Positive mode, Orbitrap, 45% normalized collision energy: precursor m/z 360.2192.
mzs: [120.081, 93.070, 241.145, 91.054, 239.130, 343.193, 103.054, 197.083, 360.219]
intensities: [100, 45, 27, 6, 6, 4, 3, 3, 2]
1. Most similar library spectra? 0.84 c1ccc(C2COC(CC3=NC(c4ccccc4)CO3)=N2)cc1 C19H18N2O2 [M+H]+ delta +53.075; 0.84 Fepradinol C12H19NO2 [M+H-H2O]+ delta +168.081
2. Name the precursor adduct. [M+H]+
3. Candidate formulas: C15H31F2NO6 (-0.1 ppm), C21H30ClN3 (-2.5 ppm), C22H25N5 (+2.6 ppm), C16H27F2N5O2 (-3.8 ppm), C14H29N7O2S (+4.4 ppm); 14 CHNOPSFCl formulas within 5 ppm
4. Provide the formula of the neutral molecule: C22H25N5
5. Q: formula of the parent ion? C22H26N5+
6. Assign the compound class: Quinolines and derivatives / Imidazoquinolines
7. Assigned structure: CCCCc1nc2c(N)nc3ccccc3c2n1Cc1ccc(CN)cc1
8. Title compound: TLR7/8 agonist 1
